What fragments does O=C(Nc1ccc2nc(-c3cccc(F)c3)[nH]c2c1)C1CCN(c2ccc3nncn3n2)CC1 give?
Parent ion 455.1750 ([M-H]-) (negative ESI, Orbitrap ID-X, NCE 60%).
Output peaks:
119.036:9 134.047:17 225.070:100 226.078:85 252.058:18 280.089:11 335.132:11 455.176:4
